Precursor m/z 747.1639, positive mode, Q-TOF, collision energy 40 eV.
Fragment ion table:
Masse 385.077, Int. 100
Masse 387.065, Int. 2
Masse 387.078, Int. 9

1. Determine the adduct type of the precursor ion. [2M+Na]+
2. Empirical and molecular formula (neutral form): C16H18N4O2S2
3. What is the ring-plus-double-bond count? 10
